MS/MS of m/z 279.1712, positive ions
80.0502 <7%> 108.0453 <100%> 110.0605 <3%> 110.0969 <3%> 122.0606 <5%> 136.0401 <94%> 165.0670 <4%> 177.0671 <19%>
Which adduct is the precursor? [M+H]+. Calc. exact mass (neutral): 278.1630. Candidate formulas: C13H27O4P (-2.8 ppm), C15H22N2O3 (+3.2 ppm), C14H27ClO3 (-3.4 ppm), C15H25ClF2 (+9.5 ppm); 14 CHNOPSFCl formulas within 10 ppm. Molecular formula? C15H22N2O3. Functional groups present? amide, methoxy, pyridine. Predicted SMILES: COCC1CCCCN(C(=O)c2cc(C)nc(O)c2)C1. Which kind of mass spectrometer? Bruker timsTOF Pro 2. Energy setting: 40 eV. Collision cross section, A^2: 166.3.
